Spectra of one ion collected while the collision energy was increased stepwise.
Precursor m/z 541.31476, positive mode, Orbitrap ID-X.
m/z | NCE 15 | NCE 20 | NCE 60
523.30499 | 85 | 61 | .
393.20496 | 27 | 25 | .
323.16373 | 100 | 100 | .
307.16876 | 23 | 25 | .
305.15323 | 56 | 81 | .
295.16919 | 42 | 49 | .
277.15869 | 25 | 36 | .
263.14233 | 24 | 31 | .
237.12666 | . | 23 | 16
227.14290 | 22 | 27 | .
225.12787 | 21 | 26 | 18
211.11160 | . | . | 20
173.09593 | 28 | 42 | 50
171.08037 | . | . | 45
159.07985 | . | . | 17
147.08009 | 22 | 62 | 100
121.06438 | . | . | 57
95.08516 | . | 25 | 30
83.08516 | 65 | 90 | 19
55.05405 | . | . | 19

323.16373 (C21H23O3+) dominates at low energy and 147.08009 (C10H11O+) at high energy.
{"adduct": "[M+H]+", "formula": "C32H44O7", "smiles": "CC(C)C(=O)OCC(=O)C12OC(C3CCCCC3)OC1CC1C3CCC4=CC(=O)C=CC4(C)C3C(O)CC12C", "name": "Ciclesonide"}
